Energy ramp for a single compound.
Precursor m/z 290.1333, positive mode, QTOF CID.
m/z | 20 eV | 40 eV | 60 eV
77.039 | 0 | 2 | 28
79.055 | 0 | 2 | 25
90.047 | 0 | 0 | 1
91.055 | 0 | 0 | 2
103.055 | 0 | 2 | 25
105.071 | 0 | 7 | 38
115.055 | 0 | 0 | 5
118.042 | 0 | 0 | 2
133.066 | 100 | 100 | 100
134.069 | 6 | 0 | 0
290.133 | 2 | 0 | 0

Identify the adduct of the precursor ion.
[M+H]+
Fragment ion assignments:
133.066 C9H9O+; 105.071 C8H9+; 103.055 C8H7+; 79.055 C6H7+; 77.039 C6H5+
State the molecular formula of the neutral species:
C15H19N3OS
Connectivity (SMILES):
CCCCc1nnc(NCc2ccc3c(c2)CCO3)s1
